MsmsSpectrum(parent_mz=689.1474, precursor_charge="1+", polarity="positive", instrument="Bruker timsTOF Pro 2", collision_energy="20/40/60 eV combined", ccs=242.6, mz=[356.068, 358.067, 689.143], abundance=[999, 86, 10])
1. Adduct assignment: [2M+Na]+
2. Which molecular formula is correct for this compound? C15H15N3O4S
3. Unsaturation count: 10
